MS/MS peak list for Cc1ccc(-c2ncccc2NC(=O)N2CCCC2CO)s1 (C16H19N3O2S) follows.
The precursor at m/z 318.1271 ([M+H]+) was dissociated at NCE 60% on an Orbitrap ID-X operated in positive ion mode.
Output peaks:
+++ [over 30%] | 217.043 [C11H9N2OS+]
++ [5 to 30%] | 155.060 / 172.021 [C10H6NS+] / 184.063 [C11H8N2O+] / 199.032 [C11H7N2S+] / 202.019 [C10H6N2OS+]
+ [up to 5%] | 84.081 [C5H10N+] / 102.091 [C5H12NO+] / 156.068 / 173.028 / 185.070 [C11H9N2O+] / 198.025 [C11H6N2S+]
